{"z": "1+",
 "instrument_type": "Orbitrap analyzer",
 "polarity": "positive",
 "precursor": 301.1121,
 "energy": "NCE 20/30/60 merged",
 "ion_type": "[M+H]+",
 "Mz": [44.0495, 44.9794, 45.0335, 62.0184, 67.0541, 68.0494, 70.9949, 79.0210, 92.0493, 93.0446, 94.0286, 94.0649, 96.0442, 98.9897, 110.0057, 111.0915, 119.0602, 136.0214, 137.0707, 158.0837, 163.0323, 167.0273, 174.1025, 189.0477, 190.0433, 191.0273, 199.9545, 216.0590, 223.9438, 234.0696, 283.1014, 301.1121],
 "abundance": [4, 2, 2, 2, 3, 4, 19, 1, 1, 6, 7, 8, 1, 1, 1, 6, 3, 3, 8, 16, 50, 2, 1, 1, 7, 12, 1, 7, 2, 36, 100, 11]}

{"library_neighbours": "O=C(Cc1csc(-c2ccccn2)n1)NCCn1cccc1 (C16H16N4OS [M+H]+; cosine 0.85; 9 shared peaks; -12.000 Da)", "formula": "C15H16N4OS", "fragments": "283.1014 C15H15N4S+, 234.0696 C11H12N3OS+, 163.0323 C8H7N2S+", "smiles": "O=C(Cc1csc(-n2cccc2)n1)NCCn1cccc1"}
